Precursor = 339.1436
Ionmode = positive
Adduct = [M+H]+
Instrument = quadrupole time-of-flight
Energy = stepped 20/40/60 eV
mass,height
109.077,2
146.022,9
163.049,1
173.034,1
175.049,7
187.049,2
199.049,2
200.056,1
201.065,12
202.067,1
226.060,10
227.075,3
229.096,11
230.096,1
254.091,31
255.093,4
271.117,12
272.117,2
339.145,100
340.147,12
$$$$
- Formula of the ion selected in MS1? C16H18F3N4O+
- Candidate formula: C16H17F3N4O
- How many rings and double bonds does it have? 9
- Can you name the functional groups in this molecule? aniline nitrogen, pyridine, piperidine, trifluoromethyl
- Canonical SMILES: FC(F)(F)c1ccnc(N2CCCC(c3noc(C4CC4)n3)C2)c1
